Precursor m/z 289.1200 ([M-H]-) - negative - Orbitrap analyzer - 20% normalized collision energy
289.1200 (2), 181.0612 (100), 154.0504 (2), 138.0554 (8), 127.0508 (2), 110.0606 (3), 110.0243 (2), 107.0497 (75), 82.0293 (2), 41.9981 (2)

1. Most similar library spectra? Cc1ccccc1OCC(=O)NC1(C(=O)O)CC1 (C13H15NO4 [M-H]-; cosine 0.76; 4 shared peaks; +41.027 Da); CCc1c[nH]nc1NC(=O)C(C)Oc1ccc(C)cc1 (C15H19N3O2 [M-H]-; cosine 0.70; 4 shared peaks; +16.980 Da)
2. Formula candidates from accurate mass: C15H24ClFS (+0.5 ppm), C12H19FN2O5 (-1.8 ppm), C8H15F5N6 (-1.9 ppm), C15H18N2O4 (+2.1 ppm), C12H22ClF3O2 (+4.3 ppm); 15 CHNOPSFCl formulas within 5 ppm
3. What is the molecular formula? C15H18N2O4
4. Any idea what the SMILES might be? Cc1ccc(OCCC(=O)NC2CCC(=O)NC2=O)cc1
